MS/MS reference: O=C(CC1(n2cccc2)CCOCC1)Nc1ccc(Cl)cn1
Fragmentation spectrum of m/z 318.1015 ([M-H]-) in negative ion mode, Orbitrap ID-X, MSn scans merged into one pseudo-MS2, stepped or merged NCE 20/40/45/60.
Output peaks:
65.003 11
66.034 100 C4H4N-
93.034 14
123.045 6 C7H7O2-
127.007 56 C5H4ClN2-
251.059 21 C12H12ClN2O2-
318.101 84 C16H17ClN3O2-
